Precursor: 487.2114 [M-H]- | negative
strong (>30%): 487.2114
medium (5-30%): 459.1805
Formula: C23H32N6O4S
Fragments: 459.1805 C21H27N6O4S-
Class: Benzene and substituted derivatives / Benzenesulfonamides
Smiles: CCCc1nc(C)c2c(=O)nc(-c3cc(S(=O)(=O)N4CCN(CC)CC4)ccc3OCC)[nH]n12
Instrument: Orbitrap ID-X
Collision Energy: NCE 20%
